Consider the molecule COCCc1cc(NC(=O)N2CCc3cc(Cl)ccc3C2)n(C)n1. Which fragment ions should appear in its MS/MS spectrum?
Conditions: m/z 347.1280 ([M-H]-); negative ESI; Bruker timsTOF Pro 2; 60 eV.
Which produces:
139.0747 100
94.0405 19 C4H4N3-
154.0983 11 C7H12N3O-
152.0828 10 C7H10N3O-
120.0559 5 C6H6N3-
93.0455 2 C5H5N2-
